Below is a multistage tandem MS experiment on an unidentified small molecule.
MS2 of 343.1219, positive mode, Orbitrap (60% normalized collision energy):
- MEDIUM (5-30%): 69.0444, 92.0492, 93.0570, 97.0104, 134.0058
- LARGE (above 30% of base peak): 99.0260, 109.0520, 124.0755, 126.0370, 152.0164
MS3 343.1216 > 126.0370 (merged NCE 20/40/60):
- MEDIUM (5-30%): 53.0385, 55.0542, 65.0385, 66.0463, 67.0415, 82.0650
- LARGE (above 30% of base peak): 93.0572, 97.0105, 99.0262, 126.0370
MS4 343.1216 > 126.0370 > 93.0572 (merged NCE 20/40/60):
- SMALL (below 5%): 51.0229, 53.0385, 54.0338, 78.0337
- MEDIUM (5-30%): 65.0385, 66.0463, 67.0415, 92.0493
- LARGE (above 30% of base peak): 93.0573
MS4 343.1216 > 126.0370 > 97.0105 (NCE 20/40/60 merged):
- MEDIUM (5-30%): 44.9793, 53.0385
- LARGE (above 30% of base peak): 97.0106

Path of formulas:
C17H19N4O2S+ -(C11H11N3O2)-> C6H8NS+ -(HS)-> C6H7N+
C17H19N4O2S+ -(C11H11N3O2)-> C6H8NS+ -(CH3N)-> C5H5S+
Which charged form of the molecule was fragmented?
[M+H]+
Q: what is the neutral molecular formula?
C17H18N4O2S
Translate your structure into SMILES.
COc1ccccc1NC(=O)NCC(c1cccs1)n1cccn1
